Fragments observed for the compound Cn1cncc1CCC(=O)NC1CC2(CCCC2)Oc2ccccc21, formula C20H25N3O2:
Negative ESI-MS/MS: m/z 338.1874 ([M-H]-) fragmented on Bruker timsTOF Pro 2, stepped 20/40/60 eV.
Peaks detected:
- Peak: 93.034 / 32 [C6H5O-]
- Peak: 118.030 / 63 [C7H4NO-]
- Peak: 120.046 / 100 [C7H6NO-]
- Peak: 152.083 / 27 [C7H10N3O-]
- Peak: 197.028 / 7
- Peak: 256.106 / 27
- Peak: 338.186 / 43 [C20H24N3O2-]
